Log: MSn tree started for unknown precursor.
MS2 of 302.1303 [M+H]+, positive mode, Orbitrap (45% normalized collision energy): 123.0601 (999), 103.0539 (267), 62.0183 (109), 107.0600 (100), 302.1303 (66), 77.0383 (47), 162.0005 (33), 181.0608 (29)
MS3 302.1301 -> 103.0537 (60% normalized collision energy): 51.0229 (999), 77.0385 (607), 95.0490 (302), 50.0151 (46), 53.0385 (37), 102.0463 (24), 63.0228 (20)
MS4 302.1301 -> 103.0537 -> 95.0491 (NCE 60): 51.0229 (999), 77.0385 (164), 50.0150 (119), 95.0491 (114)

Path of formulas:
C16H17FN3O2+ -(C8H10FN3O2)-> C8H7+
formula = C16H16FN3O2
smiles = O=C(NCCc1ccc(F)cc1)c1cc2c(nn1)CCOC2
